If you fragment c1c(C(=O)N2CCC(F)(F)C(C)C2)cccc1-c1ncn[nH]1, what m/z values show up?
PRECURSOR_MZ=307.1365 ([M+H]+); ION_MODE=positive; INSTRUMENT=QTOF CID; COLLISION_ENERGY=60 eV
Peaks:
High, over 30%: 117.046,144.056 [C8H6N3+]
Mid, 5 to 30%: 89.040,90.035,102.035 [C4H5FNO+],172.052 [C9H6N3O+]
Low, up to 5%: 77.040,79.055,116.051 [C5H7FNO+]
Collision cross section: 170.2
